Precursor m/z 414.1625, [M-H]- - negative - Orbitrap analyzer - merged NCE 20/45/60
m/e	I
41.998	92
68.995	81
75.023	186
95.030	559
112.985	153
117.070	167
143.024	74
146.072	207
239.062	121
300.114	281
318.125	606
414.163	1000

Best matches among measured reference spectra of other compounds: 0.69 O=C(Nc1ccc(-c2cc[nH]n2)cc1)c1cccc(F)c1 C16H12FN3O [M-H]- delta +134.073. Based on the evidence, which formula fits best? C25H22FN3O2. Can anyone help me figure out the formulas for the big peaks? 318.125 C19H16N3O2-, 300.114 C19H14N3O-, 146.072 C8H8N3-, 95.030 C6H4F-, 75.023 C6H3-. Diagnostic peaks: 41.998 = cyanate. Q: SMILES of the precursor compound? CC(=NNC(=O)C1CC1c1ccccc1)c1cccc(NC(=O)c2ccccc2F)c1.
